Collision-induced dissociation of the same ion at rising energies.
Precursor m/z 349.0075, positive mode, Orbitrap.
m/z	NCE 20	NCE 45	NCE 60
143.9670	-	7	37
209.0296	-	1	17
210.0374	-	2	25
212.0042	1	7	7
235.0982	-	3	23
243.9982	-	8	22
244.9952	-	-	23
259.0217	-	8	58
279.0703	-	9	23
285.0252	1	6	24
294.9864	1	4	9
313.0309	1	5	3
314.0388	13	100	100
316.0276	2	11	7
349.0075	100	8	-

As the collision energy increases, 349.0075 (C15H11Cl2N4S+) gives way to 314.0388 (C15H11ClN4S+) as the dominant ion.
{"adduct": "[M+H]+", "fragments": "314.0388 C15H11ClN4S+, 279.0703 C15H11N4S+, 143.9670 C5H3ClNS+", "formula": "C15H10Cl2N4S", "smiles": "Cc1nnc2n1-c1sc(Cl)cc1C(c1ccccc1Cl)=NC2"}
